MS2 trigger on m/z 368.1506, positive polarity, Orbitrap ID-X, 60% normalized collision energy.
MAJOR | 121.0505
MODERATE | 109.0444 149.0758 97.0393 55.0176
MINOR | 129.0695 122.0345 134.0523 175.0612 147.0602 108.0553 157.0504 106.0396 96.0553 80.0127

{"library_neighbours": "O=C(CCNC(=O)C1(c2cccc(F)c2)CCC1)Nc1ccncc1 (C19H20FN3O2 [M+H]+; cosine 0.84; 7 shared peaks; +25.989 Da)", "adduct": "[M+H]+", "neutral_mass": "367.1445", "candidate_formulas": "C16H24F3NO3S (+1.2 ppm), C14H26F5NS2 (+1.7 ppm), C12H26N5O4PS (-2.7 ppm), C19H18FN5O2 (-3.1 ppm), C17H17F4N5 (+3.6 ppm); 39 CHNOPSFCl formulas within 5 ppm", "formula": "C19H18FN5O2", "fragments": "149.0758 C10H10F+, 121.0505 C5H5N4+, 109.0444 C7H6F+, 97.0393 C4H5N2O+, 55.0176 C3H3O+", "smiles": "O=C(CCc1nc(-c2ncccn2)no1)N1CCCC1c1cccc(F)c1"}
